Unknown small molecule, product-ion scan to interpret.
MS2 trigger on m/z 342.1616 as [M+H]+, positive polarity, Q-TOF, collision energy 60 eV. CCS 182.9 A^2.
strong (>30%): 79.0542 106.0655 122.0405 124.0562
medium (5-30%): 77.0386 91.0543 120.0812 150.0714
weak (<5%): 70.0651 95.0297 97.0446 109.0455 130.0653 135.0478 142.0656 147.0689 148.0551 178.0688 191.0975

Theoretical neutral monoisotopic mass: 341.1540. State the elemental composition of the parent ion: C19H21FN3O2+. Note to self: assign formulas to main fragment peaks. 150.0714 C9H9FN+; 124.0562 C7H7FN+; 122.0405 C7H5FN+; 120.0812 C8H10N+; 106.0655 C7H8N+; 91.0543 C7H7+; 79.0542 C6H7+; 77.0386 C6H5+. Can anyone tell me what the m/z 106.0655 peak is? C7H8N+. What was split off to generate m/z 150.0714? C10H12N2O2. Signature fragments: 91.0543 = benzyl/tropylium; 77.0386 = phenyl. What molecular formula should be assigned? C19H20FN3O2. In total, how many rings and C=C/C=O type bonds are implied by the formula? 11. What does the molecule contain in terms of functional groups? amide; lactam; primary amine; benzene ring; aryl fluoride. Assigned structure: CN(C(=O)C(N)c1ccccc1)C1CCN(c2ccccc2F)C1=O. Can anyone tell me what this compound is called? 2-amino-N-[1-(2-fluorophenyl)-2-oxopyrrolidin-3-yl]-N-methyl-2-phenylacetamide.
